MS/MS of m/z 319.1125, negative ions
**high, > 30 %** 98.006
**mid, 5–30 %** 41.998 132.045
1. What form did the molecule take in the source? [M-H]-
2. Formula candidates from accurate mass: C14H14F2N6O (+0.2 ppm), C16H17F5O (-0.6 ppm), C16H20N2O3S (+1.0 ppm), C12H23ClF2O5 (-1.3 ppm), C9H14F6N6 (+4.3 ppm); 30 CHNOPSFCl formulas within 5 ppm
3. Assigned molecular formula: C16H20N2O3S
4. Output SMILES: Cc1ccc(C(CNC(=O)Nc2cccs2)OCCO)cc1
5. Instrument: Orbitrap ID-X
6. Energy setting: NCE 30
